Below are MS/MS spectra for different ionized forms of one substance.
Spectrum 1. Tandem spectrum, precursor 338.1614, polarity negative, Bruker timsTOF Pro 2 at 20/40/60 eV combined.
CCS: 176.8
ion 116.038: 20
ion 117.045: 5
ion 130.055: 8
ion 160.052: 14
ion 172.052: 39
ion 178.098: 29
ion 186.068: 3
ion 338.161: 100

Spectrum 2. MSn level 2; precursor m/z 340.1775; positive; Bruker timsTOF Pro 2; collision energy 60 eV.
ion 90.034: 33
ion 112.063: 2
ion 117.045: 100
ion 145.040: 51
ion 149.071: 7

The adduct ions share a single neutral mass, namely 339.1687 from 338.1614 as [M-H]-, 339.1702 from 340.1775 as [M+H]+.
FORMULA	C18H21N5O2
FRAGMENTS	from the [M+H]+ precursor, 149.071 C8H9N2O+, 145.040 C8H5N2O+, 117.045 C7H5N2+, 90.034 C6H4N+
SMILES	COc1c(C2CCCN2C(=O)c2cccc3[nH]ncc23)c(C)nn1C
NAME	4-[2-(5-methoxy-1,3-dimethyl-1H-pyrazol-4-yl)pyrrolidine-1-carbonyl]-1H-indazole
